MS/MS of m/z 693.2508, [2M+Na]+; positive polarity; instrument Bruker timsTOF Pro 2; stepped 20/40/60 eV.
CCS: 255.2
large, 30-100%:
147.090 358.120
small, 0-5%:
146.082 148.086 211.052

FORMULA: C16H21N3O3S
PRECURSOR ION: C32H42N6NaO6S2+
FRAGMENTS: 147.090 C7H12N2Na+
RDBE: 8
GROUPS: aniline nitrogen, sulfonamide, benzene ring, imidazole
SMILES: c12ccc(C)cc1OCCN2S(=O)(=O)c1cn(CC(C)C)cn1
